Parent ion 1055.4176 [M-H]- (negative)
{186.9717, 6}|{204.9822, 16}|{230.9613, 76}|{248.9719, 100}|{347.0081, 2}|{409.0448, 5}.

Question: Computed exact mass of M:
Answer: 1056.4252
Question: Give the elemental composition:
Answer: C52H74Cl2O18
Question: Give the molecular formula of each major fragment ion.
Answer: 248.9719 C9H7Cl2O4-; 230.9613 C9H5Cl2O3-; 204.9822 C8H7Cl2O2-
Question: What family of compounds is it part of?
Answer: Macrolides and analogues
Question: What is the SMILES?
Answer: Clc1c(O)c(Cl)c(O)c(C(=O)OC2C(C)OC(OCC3=CC=CCC(O)C(C)=CC(CC)C(OC4OC(C)(C)C(OC(=O)C(C)C)C(O)C4O)C(C)=CC(C)=CCC(C(C)O)OC3=O)C(OC)C2O)c1CC
Question: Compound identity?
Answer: Fidaxomicin
Question: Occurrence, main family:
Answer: Micromonosporaceae
Question: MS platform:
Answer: Orbitrap ID-X
Question: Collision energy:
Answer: NCE 30%
